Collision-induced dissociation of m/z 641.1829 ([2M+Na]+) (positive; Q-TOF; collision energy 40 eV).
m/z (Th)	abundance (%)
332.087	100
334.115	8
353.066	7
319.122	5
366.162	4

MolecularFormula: C14H19N3OS2
